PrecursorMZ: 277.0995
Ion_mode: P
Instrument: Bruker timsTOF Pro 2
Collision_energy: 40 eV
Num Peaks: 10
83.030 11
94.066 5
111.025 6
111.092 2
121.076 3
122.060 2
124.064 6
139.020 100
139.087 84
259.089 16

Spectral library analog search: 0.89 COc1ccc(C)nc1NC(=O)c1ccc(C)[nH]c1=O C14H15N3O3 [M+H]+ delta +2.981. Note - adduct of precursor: [M+H]+. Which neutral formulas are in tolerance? C14H13FN2O3 (+4.4 ppm), C9H13F5N2O2 (+9.1 ppm), C11H14F6O (-9.6 ppm); 37 CHNOPSFCl formulas within 10 ppm. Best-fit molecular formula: C14H13FN2O3. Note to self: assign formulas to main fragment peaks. 259.089 C14H12FN2O2+, 139.020 C7H4FO2+, 83.030 C5H4F+. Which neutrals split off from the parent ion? H2O (water) to 259.089. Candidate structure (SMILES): N(C(=O)c1ccc(O)cc1F)c1cc(C)cnc1OC.
